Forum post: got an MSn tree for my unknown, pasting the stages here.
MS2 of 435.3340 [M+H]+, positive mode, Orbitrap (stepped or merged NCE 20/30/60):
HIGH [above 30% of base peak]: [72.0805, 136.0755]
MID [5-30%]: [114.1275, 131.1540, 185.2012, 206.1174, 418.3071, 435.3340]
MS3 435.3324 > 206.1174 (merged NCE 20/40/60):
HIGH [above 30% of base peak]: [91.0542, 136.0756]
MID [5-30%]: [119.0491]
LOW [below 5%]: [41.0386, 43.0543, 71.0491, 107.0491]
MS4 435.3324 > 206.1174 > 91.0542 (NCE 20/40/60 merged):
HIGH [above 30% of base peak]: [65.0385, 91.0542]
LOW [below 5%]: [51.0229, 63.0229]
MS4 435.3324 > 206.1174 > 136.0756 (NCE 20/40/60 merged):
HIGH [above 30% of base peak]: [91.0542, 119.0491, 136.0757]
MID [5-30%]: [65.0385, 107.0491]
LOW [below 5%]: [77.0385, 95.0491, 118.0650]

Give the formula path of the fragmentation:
C24H43N4O3+ -(C12H27N3O)-> C12H16NO2+ -(C5H9NO2)-> C7H7+
C24H43N4O3+ -(C12H27N3O)-> C12H16NO2+ -(C4H6O)-> C8H10NO+
Formula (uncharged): C24H42N4O3
Structure, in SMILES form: CCCC(=O)NC(Cc1ccc(O)cc1)C(=O)NCCCCCCCNCCCCN
What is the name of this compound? Philanthotoxin-74
